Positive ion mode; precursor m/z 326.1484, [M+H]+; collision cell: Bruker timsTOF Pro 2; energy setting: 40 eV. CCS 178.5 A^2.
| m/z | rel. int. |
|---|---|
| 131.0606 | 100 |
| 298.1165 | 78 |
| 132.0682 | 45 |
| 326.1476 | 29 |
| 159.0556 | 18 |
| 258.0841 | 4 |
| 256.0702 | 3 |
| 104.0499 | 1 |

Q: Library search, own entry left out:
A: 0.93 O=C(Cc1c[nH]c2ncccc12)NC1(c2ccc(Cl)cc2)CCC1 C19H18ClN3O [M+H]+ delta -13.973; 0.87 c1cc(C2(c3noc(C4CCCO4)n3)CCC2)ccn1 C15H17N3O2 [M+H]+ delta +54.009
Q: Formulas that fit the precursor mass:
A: C13H20ClN7O (-2.0 ppm), C14H23F3NO2P (-2.2 ppm), C16H18F3N3O (+2.9 ppm), C10H20F5N3O3 (-4.2 ppm), C12H25Cl2N5O (-7.7 ppm); 38 CHNOPSFCl formulas within 10 ppm
Q: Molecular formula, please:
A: C16H18F3N3O
Q: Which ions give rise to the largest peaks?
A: 298.1165 C14H15F3N3O+; 132.0682 C8H8N2+; 131.0606 C8H7N2+
Q: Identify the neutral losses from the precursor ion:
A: C2H4 (ethylene) to 298.1165
Q: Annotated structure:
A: O=C(Cc1c[nH]c2ncccc12)N(CC1CCC1)CC(F)(F)F
